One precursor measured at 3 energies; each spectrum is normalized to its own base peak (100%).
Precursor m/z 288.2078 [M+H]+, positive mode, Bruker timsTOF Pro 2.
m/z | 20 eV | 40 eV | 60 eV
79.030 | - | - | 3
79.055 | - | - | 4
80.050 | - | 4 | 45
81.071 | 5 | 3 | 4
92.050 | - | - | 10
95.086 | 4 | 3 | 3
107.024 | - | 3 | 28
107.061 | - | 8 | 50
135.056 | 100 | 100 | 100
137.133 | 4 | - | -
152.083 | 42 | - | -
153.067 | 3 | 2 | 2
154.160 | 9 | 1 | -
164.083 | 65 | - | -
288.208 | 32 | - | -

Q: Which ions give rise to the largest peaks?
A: 164.083 C8H10N3O+, 152.083 C7H10N3O+, 135.056 C7H7N2O+, 107.061 C6H7N2+, 107.024 C5H3N2O+, 92.050 C6H6N+, 80.050 C5H6N+
Q: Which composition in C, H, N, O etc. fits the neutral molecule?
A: C17H25N3O
Q: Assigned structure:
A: CC(C)C1N(C(=O)c2c[nH]c(C3CC3)n2)CC12CCCC2
Q: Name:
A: 2-(2-cyclopropyl-1H-imidazole-4-carbonyl)-1-(propan-2-yl)-2-azaspiro[3.4]octane
